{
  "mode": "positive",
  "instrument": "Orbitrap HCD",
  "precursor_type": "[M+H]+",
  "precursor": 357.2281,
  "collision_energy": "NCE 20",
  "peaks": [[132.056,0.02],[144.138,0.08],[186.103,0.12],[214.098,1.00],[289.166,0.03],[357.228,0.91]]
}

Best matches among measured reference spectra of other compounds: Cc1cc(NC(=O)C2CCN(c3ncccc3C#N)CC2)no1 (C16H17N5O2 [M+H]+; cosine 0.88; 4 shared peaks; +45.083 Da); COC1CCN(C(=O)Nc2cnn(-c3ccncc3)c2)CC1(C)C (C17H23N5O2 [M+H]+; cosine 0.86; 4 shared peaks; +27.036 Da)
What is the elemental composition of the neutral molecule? C20H28N4O2
Structural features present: amide, nitrile, pyridine, piperidine
Molecular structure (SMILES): CC(C)C1CN(C(=O)C2CCN(c3ccc(C#N)cn3)CC2)CCCO1
